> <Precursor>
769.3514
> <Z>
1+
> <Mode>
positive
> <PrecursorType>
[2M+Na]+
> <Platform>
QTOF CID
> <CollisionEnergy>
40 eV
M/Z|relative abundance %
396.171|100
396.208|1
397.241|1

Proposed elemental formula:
C20H24FN3O3
